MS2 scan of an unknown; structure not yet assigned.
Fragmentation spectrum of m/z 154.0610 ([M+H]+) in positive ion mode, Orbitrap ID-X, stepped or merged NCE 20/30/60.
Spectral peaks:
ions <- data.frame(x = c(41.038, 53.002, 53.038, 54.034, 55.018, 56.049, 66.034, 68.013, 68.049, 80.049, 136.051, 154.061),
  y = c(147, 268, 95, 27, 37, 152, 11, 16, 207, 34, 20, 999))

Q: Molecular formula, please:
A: C6H7N3O2
Q: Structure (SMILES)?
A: O=C(O)c1cn(C2CC2)nn1
